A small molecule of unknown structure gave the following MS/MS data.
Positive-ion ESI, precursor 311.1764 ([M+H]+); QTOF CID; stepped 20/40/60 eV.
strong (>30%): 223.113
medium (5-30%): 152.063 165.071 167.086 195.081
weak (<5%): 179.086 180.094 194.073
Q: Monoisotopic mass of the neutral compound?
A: 310.1681
Q: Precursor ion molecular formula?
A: C19H23N2O2+
Q: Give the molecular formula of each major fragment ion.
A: 223.113 C16H15O+; 195.081 C14H11O+; 167.086 C13H11+; 165.071 C13H9+; 152.063 C12H8+
Q: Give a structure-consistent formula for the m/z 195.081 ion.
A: C14H11O+
Q: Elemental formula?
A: C19H22N2O2
Q: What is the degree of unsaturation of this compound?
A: 10
Q: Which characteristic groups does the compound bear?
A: amide; secondary amine; benzene ring
Q: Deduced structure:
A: c12ccc(-c3ccc(CNC(=O)CNC)cc3)cc1CCCO2
